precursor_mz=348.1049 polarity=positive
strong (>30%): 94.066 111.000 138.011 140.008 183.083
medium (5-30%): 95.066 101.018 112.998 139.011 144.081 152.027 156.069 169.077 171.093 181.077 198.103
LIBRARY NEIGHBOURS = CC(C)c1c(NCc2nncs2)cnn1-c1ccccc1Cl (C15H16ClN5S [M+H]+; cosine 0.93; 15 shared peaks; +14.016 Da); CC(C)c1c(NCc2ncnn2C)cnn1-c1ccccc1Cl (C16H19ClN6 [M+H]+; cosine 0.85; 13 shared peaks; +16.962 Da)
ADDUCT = [M+H]+
NEUTRAL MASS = 347.0971
FORMULA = C16H18ClN5S
PRECURSOR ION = C16H19ClN5S+
RDBE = 10
GROUPS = benzene ring, pyrazole, aryl chloride
NAME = 1-(2-chlorophenyl)-N-[(5-methyl-1,3,4-thiadiazol-2-yl)methyl]-5-(propan-2-yl)-1H-pyrazol-4-amine
SMILES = Cc1nnc(CNc2cnn(-c3ccccc3Cl)c2C(C)C)s1
INSTRUMENT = Bruker timsTOF Pro 2
COLLISION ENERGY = 60 eV
CCS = 181.2
